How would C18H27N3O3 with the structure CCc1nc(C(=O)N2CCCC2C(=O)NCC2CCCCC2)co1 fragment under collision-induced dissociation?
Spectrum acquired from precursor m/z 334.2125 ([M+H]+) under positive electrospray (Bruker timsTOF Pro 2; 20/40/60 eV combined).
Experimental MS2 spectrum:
m/z 96.045 I 18; m/z 124.040 I 100; m/z 193.098 I 98; m/z 221.093 I 25; m/z 334.213 I 3.
CCS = 187.7
